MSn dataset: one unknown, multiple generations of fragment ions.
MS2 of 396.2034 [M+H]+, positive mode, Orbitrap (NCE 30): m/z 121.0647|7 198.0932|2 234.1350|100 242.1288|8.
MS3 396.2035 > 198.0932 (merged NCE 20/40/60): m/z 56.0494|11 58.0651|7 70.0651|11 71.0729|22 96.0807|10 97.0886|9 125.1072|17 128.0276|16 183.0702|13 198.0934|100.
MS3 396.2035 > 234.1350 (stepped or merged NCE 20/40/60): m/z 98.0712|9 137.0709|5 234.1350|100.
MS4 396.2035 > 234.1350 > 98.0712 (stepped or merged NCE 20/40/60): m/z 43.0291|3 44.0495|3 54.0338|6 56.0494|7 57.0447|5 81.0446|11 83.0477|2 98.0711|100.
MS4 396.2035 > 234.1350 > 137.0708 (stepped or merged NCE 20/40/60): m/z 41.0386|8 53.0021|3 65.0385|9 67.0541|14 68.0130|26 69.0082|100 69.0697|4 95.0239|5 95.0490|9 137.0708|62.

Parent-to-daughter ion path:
C21H26N5O3+ -(C10H10O2)-> C11H16N5O+ -(C7H8N2O)-> C4H8N3+
C21H26N5O3+ -(C10H10O2)-> C11H16N5O+ -(C4H7N3)-> C7H9N2O+
- What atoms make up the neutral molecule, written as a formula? C21H25N5O3
- Canonical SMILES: CCCc1cc(=O)nc(-n2nc(C)cc2NC(=O)CCc2ccc(OC)cc2)[nH]1
